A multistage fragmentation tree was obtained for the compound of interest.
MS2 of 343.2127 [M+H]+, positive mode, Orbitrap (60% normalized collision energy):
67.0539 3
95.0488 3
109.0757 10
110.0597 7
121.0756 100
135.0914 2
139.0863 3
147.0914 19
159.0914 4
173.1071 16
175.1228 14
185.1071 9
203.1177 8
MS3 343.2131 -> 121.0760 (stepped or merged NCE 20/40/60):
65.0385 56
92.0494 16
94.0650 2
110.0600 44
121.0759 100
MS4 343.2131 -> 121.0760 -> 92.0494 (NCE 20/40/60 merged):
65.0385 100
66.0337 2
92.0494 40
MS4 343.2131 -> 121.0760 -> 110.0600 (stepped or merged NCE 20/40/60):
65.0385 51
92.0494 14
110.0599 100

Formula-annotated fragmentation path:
C19H27N4O2+ -(C12H18N2O2)-> C7H9N2+ -(CH3N)-> C6H6N+
1. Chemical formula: C19H26N4O2
2. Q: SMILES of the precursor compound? Cc1ccc(N2CCC(C(=O)N3CCN(C4CC4)C(=O)C3)CC2)nc1
